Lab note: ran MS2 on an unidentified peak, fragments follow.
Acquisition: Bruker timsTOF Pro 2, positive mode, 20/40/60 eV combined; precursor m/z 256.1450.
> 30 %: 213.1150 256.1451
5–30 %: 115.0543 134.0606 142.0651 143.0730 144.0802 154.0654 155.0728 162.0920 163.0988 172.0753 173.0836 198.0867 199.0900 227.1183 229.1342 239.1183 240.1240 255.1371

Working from [M+H]+: M = 256.1450 - 1.0073 = 255.1377 Da.
Mass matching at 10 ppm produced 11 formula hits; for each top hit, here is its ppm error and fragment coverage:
C7H19ClFN7 +1.1 ppm, 65%
C15H17N3O +2.2 ppm, 92%
C12H18FN3O2 -2.3 ppm, 61%
C7H21N5O3S +4.8 ppm, 66%
C8H14FN9 +8.2 ppm, 82%
C8H14FN9 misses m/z 162.0920; C15H17N3O gets it as C10H12NO+.
The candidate C15H17N3O wins on explained fragment intensity; error +2.2 ppm, RDBE 9.
Peak-by-peak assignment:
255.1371 C15H17N3O+, loss of H
239.1183 C15H15N2O+, loss of ammonia (H3N)
227.1183 C14H15N2O+, loss of CH3N
163.0988 C10H13NO+, loss of C5H5N2
162.0920 C10H12NO+, loss of C5H6N2
144.0802 C10H10N+, loss of C5H8N2O
143.0730 C10H9N+, loss of C5H9N2O
134.0606 C8H8NO+, loss of C7H10N2
115.0543 C9H7+, loss of C6H11N3O
Everything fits 2,7-dimethyl-4-[(pyrimidin-5-yl)methyl]-3,4-dihydro-2H-1,4-benzoxazine, C15H17N3O, SMILES n1cncc(CN2CC(C)Oc3cc(C)ccc32)c1.
